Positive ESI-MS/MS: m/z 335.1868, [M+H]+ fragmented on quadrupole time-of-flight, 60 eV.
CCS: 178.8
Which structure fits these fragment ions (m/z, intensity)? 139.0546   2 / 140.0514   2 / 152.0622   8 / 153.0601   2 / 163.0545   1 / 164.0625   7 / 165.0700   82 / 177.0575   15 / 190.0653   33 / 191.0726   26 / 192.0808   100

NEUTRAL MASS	334.1794
FORMULA	C20H22N4O
FRAGMENTS	192.0808 C14H10N+; 191.0726 C14H9N+; 190.0653 C14H8N+; 177.0575 C13H7N+; 165.0700 C13H9+; 164.0625 C13H8+; 152.0622 C12H8+
GROUPS	tertiary amine, nitrile, urea, benzene ring
SMILES	c1ccc(-c2ccc(CN3CCCN(C(N)=O)CC3)cc2)c(C#N)c1
